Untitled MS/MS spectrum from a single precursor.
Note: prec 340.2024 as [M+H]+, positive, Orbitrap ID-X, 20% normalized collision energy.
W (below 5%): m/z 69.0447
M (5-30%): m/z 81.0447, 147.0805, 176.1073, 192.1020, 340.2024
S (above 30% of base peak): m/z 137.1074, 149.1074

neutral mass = 339.1947
precursor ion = C20H26N3O2+
fragments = 176.1073 C11H14NO+; 149.1074 C9H13N2+; 147.0805 C10H11O+; 137.1074 C8H13N2+; 81.0447 C4H5N2+
formula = C20H25N3O2
rdbe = 10
groups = amide; methoxy; benzene ring; pyrazole
smiles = COc1cccc2c1C(C(=O)NCc1cnn(CC3CCC3)c1)CC2
